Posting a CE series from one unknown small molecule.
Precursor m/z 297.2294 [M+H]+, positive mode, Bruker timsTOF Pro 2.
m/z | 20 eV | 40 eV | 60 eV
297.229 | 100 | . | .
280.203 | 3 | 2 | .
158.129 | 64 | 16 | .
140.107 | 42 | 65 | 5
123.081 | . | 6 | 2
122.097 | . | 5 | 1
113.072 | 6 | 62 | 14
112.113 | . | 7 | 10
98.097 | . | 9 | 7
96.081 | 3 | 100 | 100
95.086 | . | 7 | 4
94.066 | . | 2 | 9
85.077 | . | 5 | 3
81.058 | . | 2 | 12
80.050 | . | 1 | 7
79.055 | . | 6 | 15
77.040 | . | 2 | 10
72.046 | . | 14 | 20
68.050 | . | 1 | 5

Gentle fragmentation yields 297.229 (C15H29N4O2+) as the main ion, while stronger fragmentation makes 96.081 (C6H10N+) the main ion.
FRAGMENTS: 158.129 C7H16N3O+, 140.107 C8H14NO+, 113.072 C5H9N2O+, 96.081 C6H10N+, 81.058 C5H7N+, 79.055 C6H7+, 77.040 C6H5+, 72.046 C3H6NO+
FORMULA: C15H28N4O2
SMILES: C(=O)(CC1CCCNCC1)N1CCN(C(=O)N(C)C)CC1
